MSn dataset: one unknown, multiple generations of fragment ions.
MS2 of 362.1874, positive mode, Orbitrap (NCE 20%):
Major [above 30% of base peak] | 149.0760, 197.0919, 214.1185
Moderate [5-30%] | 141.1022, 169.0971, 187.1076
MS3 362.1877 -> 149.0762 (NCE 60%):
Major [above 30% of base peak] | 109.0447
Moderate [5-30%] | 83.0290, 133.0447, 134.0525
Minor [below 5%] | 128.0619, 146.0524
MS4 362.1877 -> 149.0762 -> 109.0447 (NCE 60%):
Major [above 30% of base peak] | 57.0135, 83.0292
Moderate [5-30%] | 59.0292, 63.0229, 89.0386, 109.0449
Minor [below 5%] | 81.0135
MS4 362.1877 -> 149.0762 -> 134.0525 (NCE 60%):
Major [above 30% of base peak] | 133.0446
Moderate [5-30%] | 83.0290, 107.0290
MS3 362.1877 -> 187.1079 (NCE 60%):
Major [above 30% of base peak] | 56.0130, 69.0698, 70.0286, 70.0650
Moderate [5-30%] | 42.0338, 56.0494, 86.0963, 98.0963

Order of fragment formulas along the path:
C19H25FN3O3+ -(C9H15N3O3)-> C10H10F+ -(C3H4)-> C7H6F+
C19H25FN3O3+ -(C9H15N3O3)-> C10H10F+ -(CH3)-> C9H7F+
adduct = [M+H]+
formula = C19H24FN3O3
smiles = CCC1(CC)NC(=O)N(CC(=O)NC2CCCc3ccc(F)cc32)C1=O
